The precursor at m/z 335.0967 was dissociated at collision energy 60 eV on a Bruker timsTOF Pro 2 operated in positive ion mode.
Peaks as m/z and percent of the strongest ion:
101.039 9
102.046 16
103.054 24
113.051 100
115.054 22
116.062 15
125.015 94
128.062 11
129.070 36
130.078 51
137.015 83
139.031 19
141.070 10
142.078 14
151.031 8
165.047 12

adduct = [M+H]+
formula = C17H16ClFN2O2
name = 4-(4-chlorophenyl)-N-(3-fluoropyridin-4-yl)oxane-4-carboxamide
smiles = O=C(Nc1ccncc1F)C1(c2ccc(Cl)cc2)CCOCC1
